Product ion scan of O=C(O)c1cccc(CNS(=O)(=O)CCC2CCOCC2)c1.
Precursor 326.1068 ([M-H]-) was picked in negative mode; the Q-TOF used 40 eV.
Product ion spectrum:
192.070 999 C7H14NO3S-
79.981 163 H2NO2S-
170.028 52 C7H8NO2S-
